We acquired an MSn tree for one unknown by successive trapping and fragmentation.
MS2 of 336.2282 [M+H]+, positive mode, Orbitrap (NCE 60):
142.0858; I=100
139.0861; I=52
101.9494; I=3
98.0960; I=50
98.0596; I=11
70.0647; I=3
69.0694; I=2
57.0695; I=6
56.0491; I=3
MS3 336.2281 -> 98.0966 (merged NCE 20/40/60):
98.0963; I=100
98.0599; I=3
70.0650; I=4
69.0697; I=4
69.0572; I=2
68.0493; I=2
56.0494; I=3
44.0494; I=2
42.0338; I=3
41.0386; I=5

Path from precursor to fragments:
C18H30N3O3+ -(C12H18N2O3)-> C6H12N+
Predicted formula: C18H29N3O3. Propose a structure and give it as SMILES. Cc1nc(C)c(C)c(OCC2CCN(C(=O)OC(C)(C)C)CC2)n1.
